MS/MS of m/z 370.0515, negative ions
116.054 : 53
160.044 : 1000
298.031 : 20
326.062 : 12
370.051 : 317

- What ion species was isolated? [M-H]-
- What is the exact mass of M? 371.0594
- Formulas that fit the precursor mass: C16H18ClNO5S (-1.7 ppm), C11H15F2N3O7S (-3.0 ppm), C16H16F2NO3PS (+8.4 ppm), C7H14ClF4N7O2S (+9.0 ppm), C9H18ClF3N3O5P (-10.0 ppm); 149 CHNOPSFCl formulas within 10 ppm
- Which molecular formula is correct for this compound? C16H18ClNO5S
- State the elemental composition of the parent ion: C16H17ClNO5S-
- SMILES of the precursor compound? O=C(Cc1cc(Cl)c2c(c1)OCCO2)NC1(C(=O)O)CCSCC1
- Which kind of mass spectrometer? Bruker timsTOF Pro 2
- CE: stepped 20/40/60 eV
- Collision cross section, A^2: 191.3
